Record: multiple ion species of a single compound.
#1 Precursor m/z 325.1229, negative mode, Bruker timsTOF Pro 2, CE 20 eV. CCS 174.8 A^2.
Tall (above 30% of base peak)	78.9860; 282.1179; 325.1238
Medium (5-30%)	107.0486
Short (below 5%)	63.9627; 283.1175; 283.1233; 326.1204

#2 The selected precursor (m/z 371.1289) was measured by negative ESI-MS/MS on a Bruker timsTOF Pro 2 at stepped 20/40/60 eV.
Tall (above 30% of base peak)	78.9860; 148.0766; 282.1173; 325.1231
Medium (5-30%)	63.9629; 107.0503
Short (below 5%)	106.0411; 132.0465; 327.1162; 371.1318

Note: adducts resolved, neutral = 326.1302 from 325.1229 as [M-H]-; 326.1307 from 371.1289 as [M+HCOO]-.
1. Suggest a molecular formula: C15H22N2O4S
2. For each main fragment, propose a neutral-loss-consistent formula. from the [M+HCOO]- precursor, 325.1231 C15H21N2O4S-, 282.1173 C14H20NO3S-, 148.0766 C9H10NO-, 107.0503 C7H7O-, 78.9860 CH3O2S-
3. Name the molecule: 3-(2-methanesulfonyl-2-methylpropyl)-1-(5-methyl-2,3-dihydro-1-benzofuran-3-yl)urea
4. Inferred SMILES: Cc1ccc2c(c1)C(NC(=O)NCC(C)(C)S(C)(=O)=O)CO2
